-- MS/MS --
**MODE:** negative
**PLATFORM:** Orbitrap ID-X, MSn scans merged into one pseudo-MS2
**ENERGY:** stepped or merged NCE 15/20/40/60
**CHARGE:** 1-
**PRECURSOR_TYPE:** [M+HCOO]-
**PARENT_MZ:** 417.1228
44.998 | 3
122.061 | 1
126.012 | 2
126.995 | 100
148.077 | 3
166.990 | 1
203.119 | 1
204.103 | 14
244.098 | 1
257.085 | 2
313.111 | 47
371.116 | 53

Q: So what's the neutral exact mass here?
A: 372.1241
Q: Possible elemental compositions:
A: C13H21ClN8OS (-0.4 ppm), C21H16F4N2 (-1.0 ppm), C20H21ClN2O3 (+1.4 ppm), C19H21N2O4P (+1.9 ppm), C18H26ClO4P (-3.0 ppm); 56 CHNOPSFCl formulas within 5 ppm
Q: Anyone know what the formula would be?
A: C20H21ClN2O3
Q: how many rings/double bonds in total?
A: 11
Q: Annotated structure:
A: Cc1ccc(NC(=O)COc2ccc(Cl)cc2)cc1N1CCCCC1=O
Q: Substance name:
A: 2-(4-chlorophenoxy)-N-[4-methyl-3-(2-oxopiperidin-1-yl)phenyl]acetamide
